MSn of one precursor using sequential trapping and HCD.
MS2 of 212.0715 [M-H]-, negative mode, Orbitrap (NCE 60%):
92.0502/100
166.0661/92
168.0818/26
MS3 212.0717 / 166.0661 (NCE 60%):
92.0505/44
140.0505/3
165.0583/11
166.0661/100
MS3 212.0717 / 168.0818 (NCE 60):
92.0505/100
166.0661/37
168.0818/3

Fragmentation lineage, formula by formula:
C13H10NO2-, minus CH2O2 gives C12H8N-
C13H10NO2-, minus CO2 gives C12H10N-
FORMULA: C13H11NO2
SMILES: O=C(O)c1ccccc1Nc1ccccc1
NAME: N-phenylanthranilic acid
